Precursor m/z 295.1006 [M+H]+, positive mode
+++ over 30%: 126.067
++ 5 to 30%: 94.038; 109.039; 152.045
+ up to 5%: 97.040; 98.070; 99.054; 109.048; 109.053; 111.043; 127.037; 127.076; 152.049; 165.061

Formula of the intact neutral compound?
C13H12F2N4O2
Label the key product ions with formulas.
152.045 C6H6N3O2+, 126.067 C5H8N3O+, 109.039 C5H5N2O+, 98.070 C4H8N3+, 94.038 C4H4N3+
What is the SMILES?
c1cnc(NC(=O)NCc2cc(F)ccc2F)c(=O)n1C
Which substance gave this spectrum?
1-[(2,5-difluorophenyl)methyl]-3-(4-methyl-3-oxo-3,4-dihydropyrazin-2-yl)urea
MS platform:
Bruker timsTOF Pro 2
CE:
40 eV
CCS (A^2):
167.4
